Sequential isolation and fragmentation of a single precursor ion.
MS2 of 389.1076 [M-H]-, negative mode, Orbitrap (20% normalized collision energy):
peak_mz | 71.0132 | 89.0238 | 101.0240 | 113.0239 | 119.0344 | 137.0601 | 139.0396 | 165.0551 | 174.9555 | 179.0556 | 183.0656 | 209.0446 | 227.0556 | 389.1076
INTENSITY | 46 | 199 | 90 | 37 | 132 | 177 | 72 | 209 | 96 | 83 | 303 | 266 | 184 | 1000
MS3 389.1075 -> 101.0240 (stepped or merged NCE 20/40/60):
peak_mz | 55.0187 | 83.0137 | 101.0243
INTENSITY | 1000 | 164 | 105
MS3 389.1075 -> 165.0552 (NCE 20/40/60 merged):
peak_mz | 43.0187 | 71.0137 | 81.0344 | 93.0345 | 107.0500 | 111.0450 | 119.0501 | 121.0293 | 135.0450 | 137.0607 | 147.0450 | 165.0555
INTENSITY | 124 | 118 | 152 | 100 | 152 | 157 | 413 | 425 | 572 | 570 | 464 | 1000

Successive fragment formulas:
C16H21O11- -(C12H16O8)-> C4H5O3-
C16H21O11- -(C7H12O8)-> C9H9O3-
{"formula": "C16H22O11", "np_class": "Terpenoids / Monoterpenoids", "smiles": "O=C(O)C1=COC(OC2OC(CO)C(O)C(O)C2O)C2C(CO)=CC(O)C12", "name": "Deacetylasperulosidic acid"}
